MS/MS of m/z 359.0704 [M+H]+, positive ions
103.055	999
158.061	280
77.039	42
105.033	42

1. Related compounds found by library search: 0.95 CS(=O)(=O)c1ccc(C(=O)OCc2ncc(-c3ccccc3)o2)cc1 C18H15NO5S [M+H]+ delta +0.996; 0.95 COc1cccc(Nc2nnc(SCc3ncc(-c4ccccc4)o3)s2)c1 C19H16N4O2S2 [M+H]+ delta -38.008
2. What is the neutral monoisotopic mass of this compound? 358.0623
3. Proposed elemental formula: C17H14N2O5S
4. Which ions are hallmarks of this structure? 105.033 = benzoyl, 77.039 = phenyl
5. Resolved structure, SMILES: NS(=O)(=O)c1ccc(C(=O)OCc2ncc(-c3ccccc3)o2)cc1
6. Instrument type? Bruker timsTOF Pro 2
7. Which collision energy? 40 eV
8. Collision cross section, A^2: 193.1
